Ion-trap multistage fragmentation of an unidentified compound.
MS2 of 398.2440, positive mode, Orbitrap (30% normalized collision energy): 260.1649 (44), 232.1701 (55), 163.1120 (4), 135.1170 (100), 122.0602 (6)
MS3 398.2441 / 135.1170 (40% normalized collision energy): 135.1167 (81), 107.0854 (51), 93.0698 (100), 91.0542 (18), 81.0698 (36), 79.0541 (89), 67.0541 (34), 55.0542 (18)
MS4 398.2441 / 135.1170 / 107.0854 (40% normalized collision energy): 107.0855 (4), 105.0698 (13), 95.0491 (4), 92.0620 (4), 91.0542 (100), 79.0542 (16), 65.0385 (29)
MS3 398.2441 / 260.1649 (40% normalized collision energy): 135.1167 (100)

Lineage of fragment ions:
C23H32N3O3+, minus C13H17N3O3 gives C10H15+, minus C2H4 gives C8H11+
C23H32N3O3+, minus C7H10N2O gives C16H22NO2+
Which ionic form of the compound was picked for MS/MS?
[M+H]+
Provide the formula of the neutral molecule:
C23H31N3O3
Proposed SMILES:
C(NC(=O)C1CCCN1C(=O)C12CC3CC(CC(C3)C1)C2)c1ccc(OC)nc1
